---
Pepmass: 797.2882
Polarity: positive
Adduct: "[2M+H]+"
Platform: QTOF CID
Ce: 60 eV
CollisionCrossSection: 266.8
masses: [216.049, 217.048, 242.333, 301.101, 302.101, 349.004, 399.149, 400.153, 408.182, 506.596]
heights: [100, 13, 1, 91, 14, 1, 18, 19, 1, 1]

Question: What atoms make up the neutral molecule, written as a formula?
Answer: C20H22N4O3S
Question: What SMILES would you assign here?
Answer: CCc1nnc(C2CC(O)CN2C(=O)c2csc(CCc3ccccc3)n2)o1
Question: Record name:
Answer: (3R,5R)-5-(5-ethyl-1,3,4-oxadiazol-2-yl)-1-[2-(2-phenylethyl)-1,3-thiazole-4-carbonyl]pyrrolidin-3-ol
